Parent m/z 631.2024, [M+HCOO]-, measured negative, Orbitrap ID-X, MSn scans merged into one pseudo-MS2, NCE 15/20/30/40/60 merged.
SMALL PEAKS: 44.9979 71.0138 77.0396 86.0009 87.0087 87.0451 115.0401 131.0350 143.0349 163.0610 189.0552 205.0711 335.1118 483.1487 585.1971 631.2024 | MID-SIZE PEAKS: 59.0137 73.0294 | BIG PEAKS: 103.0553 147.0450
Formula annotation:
C30H34O12
Structure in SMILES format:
CC1OC(OCC2OC(OC(=O)C=Cc3ccccc3)C(O)C(O)C2O)C(OC(=O)C=Cc2ccccc2)C(O)C1O
